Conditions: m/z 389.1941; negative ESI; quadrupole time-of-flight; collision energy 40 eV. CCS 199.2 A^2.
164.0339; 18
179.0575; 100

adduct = [M-H]-
candidate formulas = C18H26N6O4 (-0.5 ppm), C10H28ClFN10O3 (-1.2 ppm), C16H23FN10O (-6.8 ppm), C29H26O (+7.7 ppm); 78 CHNOPSFCl formulas within 10 ppm
formula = C18H26N6O4
rdbe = 9
smiles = CC(NC(=O)CCCn1cnc2c1c(=O)n(C)c(=O)n2C)C(=O)N1CCCC1
